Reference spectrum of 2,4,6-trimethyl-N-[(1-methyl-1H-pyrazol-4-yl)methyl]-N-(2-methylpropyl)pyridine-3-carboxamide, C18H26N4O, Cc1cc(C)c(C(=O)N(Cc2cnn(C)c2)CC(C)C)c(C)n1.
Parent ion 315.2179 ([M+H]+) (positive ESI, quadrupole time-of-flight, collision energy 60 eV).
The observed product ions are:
77.040 | 28 / 91.055 | 21 "C7H7+" / 93.071 | 19 / 95.061 | 71 "C5H7N2+" / 103.055 | 17 "C8H7+" / 105.058 | 26 "C7H7N+" / 120.082 | 100 "C8H10N+" / 148.077 | 72 "C9H10NO+"
CCS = 176.5
